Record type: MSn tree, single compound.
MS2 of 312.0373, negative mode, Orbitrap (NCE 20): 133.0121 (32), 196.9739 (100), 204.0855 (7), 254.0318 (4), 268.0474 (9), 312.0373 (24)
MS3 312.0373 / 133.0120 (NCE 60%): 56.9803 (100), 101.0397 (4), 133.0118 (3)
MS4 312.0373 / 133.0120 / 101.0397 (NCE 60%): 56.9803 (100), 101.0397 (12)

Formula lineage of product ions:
C13H14NO4S2-, minus C5H9NO4S gives C8H5S-, minus S gives C8H5-
Precursor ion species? [M-H]-
Elemental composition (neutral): C13H15NO4S2
Connectivity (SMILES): CCCN(CC(=O)O)S(=O)(=O)c1csc2ccccc12
Name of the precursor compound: 2-(N-propyl-1-benzothiophene-3-sulfonamido)acetic acid
